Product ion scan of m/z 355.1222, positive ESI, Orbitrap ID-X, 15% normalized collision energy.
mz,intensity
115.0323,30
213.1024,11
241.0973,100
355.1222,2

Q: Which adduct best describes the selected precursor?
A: [M+H]+
Q: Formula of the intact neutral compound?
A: C18H18N4O2S
Q: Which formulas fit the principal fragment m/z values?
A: 241.0973 C14H13N2O2+; 213.1024 C13H13N2O+; 115.0323 C4H7N2S+
Q: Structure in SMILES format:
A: Cc1ccc(-c2ccc(=O)n(C(C)C(=O)Nc3ncc(C)s3)n2)cc1
